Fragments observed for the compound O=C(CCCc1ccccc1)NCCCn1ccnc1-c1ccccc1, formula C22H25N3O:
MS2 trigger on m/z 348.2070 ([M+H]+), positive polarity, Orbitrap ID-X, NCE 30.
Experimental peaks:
204.138 | 100; 147.080 | 12; 145.076 | 5; 348.208 | 2
